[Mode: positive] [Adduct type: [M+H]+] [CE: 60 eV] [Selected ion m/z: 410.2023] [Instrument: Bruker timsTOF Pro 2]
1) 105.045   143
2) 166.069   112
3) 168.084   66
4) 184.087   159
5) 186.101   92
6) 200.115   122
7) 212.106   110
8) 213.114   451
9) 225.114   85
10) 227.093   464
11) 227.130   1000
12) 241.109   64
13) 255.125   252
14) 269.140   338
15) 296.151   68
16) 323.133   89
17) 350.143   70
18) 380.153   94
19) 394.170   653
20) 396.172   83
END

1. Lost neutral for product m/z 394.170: CH4
2. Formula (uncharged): C22H27N5OS
3. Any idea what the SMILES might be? CC(C)(C)c1csc(C2CN(c3cc(CC)nc(-c4ccncc4)n3)CCO2)n1
